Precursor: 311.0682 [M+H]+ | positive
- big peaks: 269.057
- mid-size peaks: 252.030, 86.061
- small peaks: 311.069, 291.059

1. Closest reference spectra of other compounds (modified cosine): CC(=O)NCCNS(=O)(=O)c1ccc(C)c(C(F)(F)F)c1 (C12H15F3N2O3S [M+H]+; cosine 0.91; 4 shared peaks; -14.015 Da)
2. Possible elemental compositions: C7H17Cl2FN4O4 (-0.5 ppm), C11H13F3N2O3S (+3.3 ppm), C9H15F4O5P (+5.2 ppm); 78 CHNOPSFCl formulas within 10 ppm
3. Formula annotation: C11H13F3N2O3S
4. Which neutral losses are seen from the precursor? C2H2O (ketene) to 269.057
5. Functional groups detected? amide, sulfonamide, benzene ring, trifluoromethyl
6. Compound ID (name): N-{2-[3-(trifluoromethyl)benzenesulfonamido]ethyl}acetamide
7. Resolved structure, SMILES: CC(=O)NCCNS(=O)(=O)c1cccc(C(F)(F)F)c1
8. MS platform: Bruker timsTOF Pro 2
9. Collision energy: 20 eV
10. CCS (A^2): 190.0
